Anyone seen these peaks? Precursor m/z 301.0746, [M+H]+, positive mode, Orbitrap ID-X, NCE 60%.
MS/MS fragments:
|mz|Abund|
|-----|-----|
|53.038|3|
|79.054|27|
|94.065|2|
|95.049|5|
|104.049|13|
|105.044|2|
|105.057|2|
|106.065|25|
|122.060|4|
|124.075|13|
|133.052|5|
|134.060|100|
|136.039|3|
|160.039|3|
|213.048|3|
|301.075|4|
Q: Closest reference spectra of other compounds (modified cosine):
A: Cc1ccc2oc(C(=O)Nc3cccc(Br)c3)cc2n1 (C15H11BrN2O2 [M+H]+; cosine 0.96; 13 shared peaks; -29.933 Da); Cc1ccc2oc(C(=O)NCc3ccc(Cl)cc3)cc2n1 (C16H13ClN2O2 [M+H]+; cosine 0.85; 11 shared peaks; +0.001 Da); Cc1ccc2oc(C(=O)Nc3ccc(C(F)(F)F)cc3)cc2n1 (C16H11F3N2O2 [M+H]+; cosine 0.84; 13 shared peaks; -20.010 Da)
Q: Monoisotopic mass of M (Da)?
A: 300.0666
Q: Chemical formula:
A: C16H13ClN2O2
Q: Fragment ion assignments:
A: 134.060 C8H8NO+; 106.065 C7H8N+; 104.049 C7H6N+
Q: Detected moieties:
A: amide; benzene ring; pyridine; furan; aryl chloride
Q: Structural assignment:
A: n1c(C)ccc2oc(C(=O)Nc3cccc(Cl)c3C)cc12
